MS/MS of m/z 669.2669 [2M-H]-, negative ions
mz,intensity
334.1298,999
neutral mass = 335.1369
formula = C17H21NO6
fragments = 334.1298 C17H20NO6-
instrument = Bruker timsTOF Pro 2
collision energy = 20 eV
ccs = 242.9
